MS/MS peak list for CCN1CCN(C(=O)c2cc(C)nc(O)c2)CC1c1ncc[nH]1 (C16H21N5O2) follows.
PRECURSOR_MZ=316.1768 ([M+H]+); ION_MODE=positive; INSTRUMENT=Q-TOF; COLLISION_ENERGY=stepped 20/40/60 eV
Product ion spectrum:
abundant: [248.1401, 112.1002]
less abundant: [316.1776, 136.0398, 111.0925, 108.0450, 97.0767, 69.0456]
low abundance: [203.0833, 191.0818, 83.0612, 80.0503]
